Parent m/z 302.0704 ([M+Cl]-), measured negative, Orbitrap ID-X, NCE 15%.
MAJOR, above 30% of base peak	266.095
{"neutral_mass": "267.1008", "formula": "C15H13N3O2", "smiles": "O=C(NCc1cc2ccccc2[nH]1)c1cc[nH]c(=O)c1"}
